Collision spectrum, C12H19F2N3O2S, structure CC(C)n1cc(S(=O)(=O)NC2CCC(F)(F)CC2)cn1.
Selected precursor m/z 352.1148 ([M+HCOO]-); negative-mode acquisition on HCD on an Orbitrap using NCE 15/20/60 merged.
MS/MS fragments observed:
m/z 306.109 intensidad 100 <C12H18F2N3O2S->
m/z 109.077 intensidad 45 <C6H9N2->
m/z 67.030 intensidad 8 <C3H3N2->
m/z 77.965 intensidad 6 <NO2S->
m/z 214.065 intensidad 6 <C8H12N3O2S->
m/z 63.962 intensidad 4 <O2S->
m/z 44.998 intensidad 4
m/z 188.049 intensidad 4
m/z 286.103 intensidad 2 <C12H17FN3O2S->
